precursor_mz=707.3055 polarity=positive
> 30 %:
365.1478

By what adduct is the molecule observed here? [2M+Na]+. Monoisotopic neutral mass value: 342.1580. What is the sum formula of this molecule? C19H22N2O4. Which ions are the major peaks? 365.1478 C19H22N2NaO4+. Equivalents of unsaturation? 10. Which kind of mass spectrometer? Bruker timsTOF Pro 2. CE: 20 eV. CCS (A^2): 248.4.
